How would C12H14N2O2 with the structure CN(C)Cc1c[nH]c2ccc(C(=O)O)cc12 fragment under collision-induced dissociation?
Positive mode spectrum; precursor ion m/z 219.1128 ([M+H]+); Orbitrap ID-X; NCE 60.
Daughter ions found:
{"ions": {"46.0649": 68,"77.0383": 4,"95.0489": 17,"102.0462": 3,"103.0540": 51,"105.0445": 4,"128.0493": 33,"129.0572": 6,"130.0650": 83,"146.0599": 10,"156.0441": 2,"174.0551": 100}}
